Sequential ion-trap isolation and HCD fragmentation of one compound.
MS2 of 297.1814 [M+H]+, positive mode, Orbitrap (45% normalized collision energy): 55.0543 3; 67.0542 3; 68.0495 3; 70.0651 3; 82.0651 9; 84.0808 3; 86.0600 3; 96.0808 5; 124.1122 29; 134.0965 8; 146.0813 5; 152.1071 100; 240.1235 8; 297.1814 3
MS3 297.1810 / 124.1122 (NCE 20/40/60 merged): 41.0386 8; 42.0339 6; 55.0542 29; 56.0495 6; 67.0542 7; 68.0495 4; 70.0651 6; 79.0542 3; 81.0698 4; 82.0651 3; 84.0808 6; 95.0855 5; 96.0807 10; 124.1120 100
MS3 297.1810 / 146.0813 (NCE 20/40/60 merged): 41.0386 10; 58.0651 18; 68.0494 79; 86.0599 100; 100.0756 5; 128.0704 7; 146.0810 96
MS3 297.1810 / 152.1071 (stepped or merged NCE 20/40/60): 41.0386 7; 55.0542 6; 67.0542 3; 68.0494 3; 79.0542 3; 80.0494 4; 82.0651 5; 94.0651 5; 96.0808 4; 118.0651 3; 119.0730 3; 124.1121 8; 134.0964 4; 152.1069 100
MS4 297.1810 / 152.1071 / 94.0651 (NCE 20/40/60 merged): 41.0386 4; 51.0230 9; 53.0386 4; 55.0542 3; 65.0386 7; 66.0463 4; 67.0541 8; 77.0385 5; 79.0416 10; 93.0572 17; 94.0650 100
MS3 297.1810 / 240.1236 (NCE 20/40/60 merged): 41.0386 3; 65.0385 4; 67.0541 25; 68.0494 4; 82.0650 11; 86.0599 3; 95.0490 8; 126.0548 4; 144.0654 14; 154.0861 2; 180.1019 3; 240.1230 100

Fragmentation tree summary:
C15H25N2O4+, minus C7H11NO4 gives C8H14N+
C15H25N2O4+, minus C9H13NO gives C6H12NO3+
C15H25N2O4+, minus C6H11NO3 gives C9H14NO+, minus C3H6O gives C6H8N+
C15H25N2O4+, minus C3H7N gives C12H18NO4+
Question: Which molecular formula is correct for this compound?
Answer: C15H24N2O4
Question: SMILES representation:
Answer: COC(=O)C1CC(O)CN1C(=O)C1CCN(C2CC2)CC1
